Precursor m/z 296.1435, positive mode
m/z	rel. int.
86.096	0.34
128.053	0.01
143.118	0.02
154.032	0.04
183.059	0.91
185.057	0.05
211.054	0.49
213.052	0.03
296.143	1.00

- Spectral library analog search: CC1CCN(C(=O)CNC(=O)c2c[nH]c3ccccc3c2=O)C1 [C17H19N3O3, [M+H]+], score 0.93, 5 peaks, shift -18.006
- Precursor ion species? [M+H]+
- Monoisotopic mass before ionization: 295.1354
- Candidate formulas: C14H21N3O2S (+2.6 ppm), C11H20ClF2N5 (-4.4 ppm), C15H22NO3P (+8.4 ppm); 22 CHNOPSFCl formulas within 10 ppm
- Which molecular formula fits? C14H21N3O2S
- What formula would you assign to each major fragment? 211.054 C9H11N2O2S+, 183.059 C8H11N2OS+, 154.032 C7H8NOS+, 86.096 C5H12N+
- Structure, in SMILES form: CC(C)c1ncsc1C(=O)NCC(=O)N1CCCCC1
- MS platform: Bruker timsTOF Pro 2
- Which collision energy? 20 eV
- CCS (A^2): 176.2
